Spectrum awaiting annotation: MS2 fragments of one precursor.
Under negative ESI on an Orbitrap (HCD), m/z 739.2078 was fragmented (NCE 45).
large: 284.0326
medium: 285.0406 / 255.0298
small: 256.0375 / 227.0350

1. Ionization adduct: [M-H]-
2. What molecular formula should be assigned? C33H40O19
3. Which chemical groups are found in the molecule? phenol; alcohol; glycoside; benzene ring
4. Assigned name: Clitorin
5. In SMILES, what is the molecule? CC1OC(OCC2OC(Oc3c(-c4ccc(O)cc4)oc4cc(O)cc(O)c4c3=O)C(OC3OC(C)C(O)C(O)C3O)C(O)C2O)C(O)C(O)C1O
